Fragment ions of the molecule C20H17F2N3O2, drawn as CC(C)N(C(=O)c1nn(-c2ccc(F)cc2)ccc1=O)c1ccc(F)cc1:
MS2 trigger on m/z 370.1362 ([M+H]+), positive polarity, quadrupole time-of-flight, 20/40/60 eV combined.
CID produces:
95.0296,14[C6H4F+]  107.0297,7  134.0409,43  141.0455,7  147.0362,16  160.0440,14  161.0518,9  189.0470,100  217.0418,34[C11H6FN2O2+]  310.0798,55[C17H10F2N3O+]  328.0897,85[C17H12F2N3O2+]  370.1368,79[C20H18F2N3O2+]
CCS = 177.3
